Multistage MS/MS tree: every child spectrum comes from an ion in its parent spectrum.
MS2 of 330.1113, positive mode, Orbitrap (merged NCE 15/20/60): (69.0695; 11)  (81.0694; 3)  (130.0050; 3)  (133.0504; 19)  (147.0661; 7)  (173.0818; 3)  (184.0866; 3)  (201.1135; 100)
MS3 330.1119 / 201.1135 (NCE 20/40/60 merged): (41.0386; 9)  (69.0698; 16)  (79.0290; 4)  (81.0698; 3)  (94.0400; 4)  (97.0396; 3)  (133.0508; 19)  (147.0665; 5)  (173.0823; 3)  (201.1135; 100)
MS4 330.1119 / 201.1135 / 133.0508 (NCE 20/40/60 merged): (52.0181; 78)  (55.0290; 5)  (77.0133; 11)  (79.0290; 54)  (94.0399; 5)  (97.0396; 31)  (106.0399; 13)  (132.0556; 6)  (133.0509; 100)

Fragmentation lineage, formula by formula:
C16H17ClN5O+, minus C5H4ClNO gives C11H13N4+, minus C5H8 gives C6H5N4+
Adduct	[M+H]+
Formula	C16H16ClN5O
Smiles	N#Cc1nccnc1N1CCC(COc2ccncc2Cl)CC1
